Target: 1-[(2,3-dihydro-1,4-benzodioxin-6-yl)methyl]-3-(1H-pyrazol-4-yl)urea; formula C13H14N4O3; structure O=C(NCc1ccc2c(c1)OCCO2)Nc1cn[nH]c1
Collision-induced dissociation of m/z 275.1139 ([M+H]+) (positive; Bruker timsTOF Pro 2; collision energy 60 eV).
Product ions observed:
**over 30%** 77.039 [C6H5+]; 105.034 [C7H5O+]; 110.035 [C4H4N3O+]; 123.044 [C7H7O2+]; 149.060 [C9H9O2+]
**5 to 30%** 82.041 [C3H4N3+]; 91.054 [C7H7+]; 93.070 [C7H9+]; 103.055 [C8H7+]; 121.065 [C8H9O+]; 131.049 [C9H7O+]
CCS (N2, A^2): 172.2
